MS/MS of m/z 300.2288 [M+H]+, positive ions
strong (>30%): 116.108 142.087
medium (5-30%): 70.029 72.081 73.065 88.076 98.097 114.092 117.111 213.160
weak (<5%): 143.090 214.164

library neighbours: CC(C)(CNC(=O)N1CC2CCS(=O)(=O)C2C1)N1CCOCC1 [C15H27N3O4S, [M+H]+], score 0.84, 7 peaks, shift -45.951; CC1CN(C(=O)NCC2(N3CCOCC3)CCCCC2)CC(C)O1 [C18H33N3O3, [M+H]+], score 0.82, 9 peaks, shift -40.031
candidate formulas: C15H29N3O3 (+2.1 ppm), C13H26FN7 (-6.2 ppm), C15H29F4N (-7.0 ppm), C8H26FN9O2 (+7.3 ppm), C10H27F2N7O (-10.0 ppm)
formula: C15H29N3O3
neutral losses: C4H9NO (morpholine) to 213.160
smiles: C1COCCN1C(C)(C)CNC(=O)N1CCOC(C)(C)C1
instrument: Bruker timsTOF Pro 2
collision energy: 40 eV
ccs: 172.4
